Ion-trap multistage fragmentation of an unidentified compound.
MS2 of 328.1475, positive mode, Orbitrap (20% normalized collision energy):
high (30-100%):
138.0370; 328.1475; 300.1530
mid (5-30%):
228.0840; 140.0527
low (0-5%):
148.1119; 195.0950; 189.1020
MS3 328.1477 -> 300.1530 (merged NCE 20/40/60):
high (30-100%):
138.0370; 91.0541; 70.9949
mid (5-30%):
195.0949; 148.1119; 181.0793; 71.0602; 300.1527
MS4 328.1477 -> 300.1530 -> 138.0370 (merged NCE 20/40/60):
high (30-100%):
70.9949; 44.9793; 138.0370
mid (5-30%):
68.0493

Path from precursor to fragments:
C18H22N3OS+ -(CO)-> C17H22N3S+ -(C10H14N2)-> C7H8NS+
- Adduct: [M+H]+
- MolecularFormula: C18H21N3OS
- Structure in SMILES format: O=C1CN(Cc2csc(C3CC3)n2)CCN1Cc1ccccc1
